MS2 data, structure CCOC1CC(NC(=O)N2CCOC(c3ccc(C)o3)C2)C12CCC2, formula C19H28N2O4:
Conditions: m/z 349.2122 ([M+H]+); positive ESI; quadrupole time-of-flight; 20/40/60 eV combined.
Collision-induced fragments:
349.2122 18 C19H29N2O4+
211.1083 11 C10H15N2O3+
168.1026 100 C9H14NO2+
150.0917 7 C9H12NO+
126.0918 8 C7H12NO+
123.0683 18 C7H9NO+
108.0813 11 C7H10N+
95.0496 6 C6H7O+
93.0703 8 C7H9+
91.0547 7 C7H7+
77.0390 9 C6H5+
72.0449 8 C3H6NO+
CCS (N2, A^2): 184.7
